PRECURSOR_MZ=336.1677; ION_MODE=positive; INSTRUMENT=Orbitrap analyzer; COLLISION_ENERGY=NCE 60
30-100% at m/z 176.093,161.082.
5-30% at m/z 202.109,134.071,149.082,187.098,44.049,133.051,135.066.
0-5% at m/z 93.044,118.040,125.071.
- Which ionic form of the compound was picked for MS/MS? [M+H]+
- Formulas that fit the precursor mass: C16H17N9 (-0.8 ppm), C9H23F2N5O6 (-3.6 ppm), C15H21F4N3O (-4.9 ppm); 15 CHNOPSFCl formulas within 5 ppm
- Anyone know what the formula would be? C16H17N9
- What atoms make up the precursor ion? C16H18N9+
- For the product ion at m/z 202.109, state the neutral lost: C6H6N4
- Proposed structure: Cn1cnc2c(N3CCN(c4ccn5nccc5n4)CC3)ncnc21
